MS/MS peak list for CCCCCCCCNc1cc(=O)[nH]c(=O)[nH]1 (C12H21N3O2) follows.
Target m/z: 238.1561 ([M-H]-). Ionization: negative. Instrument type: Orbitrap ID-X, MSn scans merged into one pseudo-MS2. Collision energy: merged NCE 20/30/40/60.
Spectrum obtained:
1) 41.9981 365 CNO-
2) 126.0305 45 C4H4N3O2-
3) 153.1395 39
4) 195.1496 30
5) 238.1552 1000 C12H20N3O2-
